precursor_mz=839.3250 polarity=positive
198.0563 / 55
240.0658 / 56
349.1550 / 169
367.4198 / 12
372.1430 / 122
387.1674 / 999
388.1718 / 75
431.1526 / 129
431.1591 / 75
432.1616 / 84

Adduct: [2M+Na]+
Formula: C23H24N2O5
Precursor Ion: C46H48N4NaO10+
Fragments: 387.1674 C22H24N2NaO3+; 349.1550 C21H21N2O3+; 240.0658 C14H10NO3+
Groups: carboxylic acid; amide; methoxy; benzene ring; indole
Smiles: COc1cc2c(cc1OC)C(CC(=O)O)N(C(=O)c1cc3ccccc3n1C)CC2
Name: 2-[6,7-dimethoxy-2-(1-methyl-1H-indole-2-carbonyl)-1,2,3,4-tetrahydroisoquinolin-1-yl]acetic acid
Instrument: Bruker timsTOF Pro 2
Collision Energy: 60 eV
Ccs: 278.1
